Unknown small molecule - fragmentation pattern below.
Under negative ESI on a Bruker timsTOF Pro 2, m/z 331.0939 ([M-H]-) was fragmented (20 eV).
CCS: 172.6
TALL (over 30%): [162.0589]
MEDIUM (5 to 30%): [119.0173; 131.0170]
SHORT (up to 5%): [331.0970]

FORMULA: C14H18F2N2O3S
SMILES: CN1CCS(=O)(=O)CC1CC(=O)NCc1cc(F)ccc1F
NAME: N-[(2,5-difluorophenyl)methyl]-2-(4-methyl-1,1-dioxo-1lambda6-thiomorpholin-3-yl)acetamide
